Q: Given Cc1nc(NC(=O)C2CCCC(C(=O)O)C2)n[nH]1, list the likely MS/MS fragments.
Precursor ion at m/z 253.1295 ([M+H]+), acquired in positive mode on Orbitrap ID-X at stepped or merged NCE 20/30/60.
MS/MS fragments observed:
58.0401	5
79.0544	11	C6H7+
81.0699	84	C6H9+
99.0664	100	C3H7N4+
109.0646	7	C7H9O+
125.0458	15	C4H5N4O+
127.0751	10	C7H11O2+
155.0701	5	C8H11O3+
189.1135	6	C10H13N4+
207.1239	28	C10H15N4O+
235.1191	43	C11H15N4O2+
253.1296	25	C11H17N4O3+
